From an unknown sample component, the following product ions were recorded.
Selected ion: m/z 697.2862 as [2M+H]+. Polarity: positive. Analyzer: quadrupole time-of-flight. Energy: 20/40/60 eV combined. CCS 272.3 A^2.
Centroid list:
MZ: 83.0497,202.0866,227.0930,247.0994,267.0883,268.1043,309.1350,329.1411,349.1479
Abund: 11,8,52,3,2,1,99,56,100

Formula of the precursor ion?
C34H37F4N8O4+
Note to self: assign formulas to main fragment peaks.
329.1411 C17H18FN4O2+, 309.1350 C17H17N4O2+, 227.0930 C12H11N4O+
The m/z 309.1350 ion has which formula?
C17H17N4O2+
Which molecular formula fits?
C17H18F2N4O2
Substructures:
amide; benzene ring; pyrazole
Structure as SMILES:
C1(C)CC1C(=O)Nc1cccc(C(=O)Nc2c(C(F)F)n[nH]c2C)c1
